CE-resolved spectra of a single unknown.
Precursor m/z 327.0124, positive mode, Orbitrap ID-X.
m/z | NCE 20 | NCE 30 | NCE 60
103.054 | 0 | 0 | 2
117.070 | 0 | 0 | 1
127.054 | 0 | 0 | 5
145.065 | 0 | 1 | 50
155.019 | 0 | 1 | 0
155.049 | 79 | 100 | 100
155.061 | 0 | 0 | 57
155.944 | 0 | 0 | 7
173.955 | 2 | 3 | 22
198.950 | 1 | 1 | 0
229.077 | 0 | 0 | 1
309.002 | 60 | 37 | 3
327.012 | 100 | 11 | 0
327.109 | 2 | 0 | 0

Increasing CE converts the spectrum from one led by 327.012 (C16H12BrN2O+) to one led by 155.049 (C11H7O+).
Adduct	[M+H]+
Formula	C16H11BrN2O
Smiles	n1cc(Br)ccc1NC(=O)c1ccc2ccccc2c1
